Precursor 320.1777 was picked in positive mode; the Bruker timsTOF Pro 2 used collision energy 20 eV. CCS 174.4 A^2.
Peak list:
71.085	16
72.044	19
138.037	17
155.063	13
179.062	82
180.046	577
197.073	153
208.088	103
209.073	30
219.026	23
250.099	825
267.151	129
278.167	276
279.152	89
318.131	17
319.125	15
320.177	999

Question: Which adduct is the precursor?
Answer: [M+H]+
Question: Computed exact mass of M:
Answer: 319.1696
Question: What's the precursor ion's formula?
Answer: C17H23FN3O2+
Question: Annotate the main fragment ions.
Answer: 278.167 C15H21FN3O+, 267.151 C14H20FN2O2+, 250.099 C12H13FN3O2+, 197.073 C9H10FN2O2+, 180.046 C9H7FNO2+
Question: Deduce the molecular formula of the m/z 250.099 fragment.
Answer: C12H13FN3O2+
Question: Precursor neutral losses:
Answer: C2H2O (ketene) to 278.167
Question: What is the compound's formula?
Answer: C17H22FN3O2
Question: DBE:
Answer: 8
Question: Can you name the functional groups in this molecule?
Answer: amide, nitrile, benzene ring, aryl fluoride
Question: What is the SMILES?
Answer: CC(=O)Nc1ccc(F)c(C(=O)N(CCC#N)CC(C)(C)C)c1
